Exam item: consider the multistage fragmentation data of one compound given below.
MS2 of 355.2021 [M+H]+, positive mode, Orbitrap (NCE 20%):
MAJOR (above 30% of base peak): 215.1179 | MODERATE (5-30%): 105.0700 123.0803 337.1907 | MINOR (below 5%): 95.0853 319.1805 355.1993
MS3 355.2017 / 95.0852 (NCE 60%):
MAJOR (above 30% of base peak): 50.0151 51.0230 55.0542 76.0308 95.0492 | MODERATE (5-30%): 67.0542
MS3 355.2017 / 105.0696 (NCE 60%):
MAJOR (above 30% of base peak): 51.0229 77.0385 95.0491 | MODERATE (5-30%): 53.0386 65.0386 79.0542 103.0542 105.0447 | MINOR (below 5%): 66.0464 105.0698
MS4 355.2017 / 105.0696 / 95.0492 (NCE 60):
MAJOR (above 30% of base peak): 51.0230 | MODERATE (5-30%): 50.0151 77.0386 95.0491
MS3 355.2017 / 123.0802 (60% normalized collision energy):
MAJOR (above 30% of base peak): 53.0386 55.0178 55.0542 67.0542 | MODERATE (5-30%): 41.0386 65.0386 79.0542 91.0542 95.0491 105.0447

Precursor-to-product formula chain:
C21H27N2O3+, minus C14H16N2O3 gives C7H11+
C21H27N2O3+, minus C13H18N2O3 gives C8H9+
C21H27N2O3+, minus C13H16N2O2 gives C8H11O+
What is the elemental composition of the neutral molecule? C21H26N2O3
Propose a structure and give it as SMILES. Cc1ccc(Cn2cccc(NC(=O)CC3(O)CCCCC3)c2=O)cc1
